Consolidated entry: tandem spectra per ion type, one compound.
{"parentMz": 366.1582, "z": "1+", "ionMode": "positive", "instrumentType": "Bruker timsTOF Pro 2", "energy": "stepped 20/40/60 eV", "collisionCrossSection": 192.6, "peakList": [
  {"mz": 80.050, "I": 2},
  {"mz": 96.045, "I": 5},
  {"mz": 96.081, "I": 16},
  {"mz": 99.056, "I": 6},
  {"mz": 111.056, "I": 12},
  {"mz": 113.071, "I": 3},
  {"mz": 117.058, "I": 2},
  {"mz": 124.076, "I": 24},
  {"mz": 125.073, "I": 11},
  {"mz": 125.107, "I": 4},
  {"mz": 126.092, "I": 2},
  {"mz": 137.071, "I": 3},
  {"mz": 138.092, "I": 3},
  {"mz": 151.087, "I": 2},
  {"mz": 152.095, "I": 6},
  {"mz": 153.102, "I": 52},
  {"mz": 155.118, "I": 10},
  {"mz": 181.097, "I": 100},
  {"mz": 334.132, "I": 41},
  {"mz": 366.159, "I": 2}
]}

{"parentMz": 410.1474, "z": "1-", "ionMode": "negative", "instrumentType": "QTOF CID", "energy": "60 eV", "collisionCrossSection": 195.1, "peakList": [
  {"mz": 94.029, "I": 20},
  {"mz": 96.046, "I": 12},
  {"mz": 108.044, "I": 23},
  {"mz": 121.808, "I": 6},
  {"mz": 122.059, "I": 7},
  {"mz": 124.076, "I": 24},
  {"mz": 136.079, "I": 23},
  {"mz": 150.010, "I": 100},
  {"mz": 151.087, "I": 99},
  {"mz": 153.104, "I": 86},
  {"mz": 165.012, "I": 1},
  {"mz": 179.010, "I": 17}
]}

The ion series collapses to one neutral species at 365.1509 from 366.1582 as [M+H]+; 365.1492 from 410.1474 as [M+HCOO]-.
- Molecular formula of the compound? C18H24ClN3O3
- Annotate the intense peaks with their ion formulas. from the [M+HCOO]- precursor, 153.104 C8H13N2O-, 151.087 C8H11N2O-, 150.010 C8H5ClN-, 124.076 C7H10NO-, 108.044 C6H6NO-
- Which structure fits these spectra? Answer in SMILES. COC(CNC(=O)N1CCCC2C(=O)N(C)CC21)c1ccc(Cl)cc1
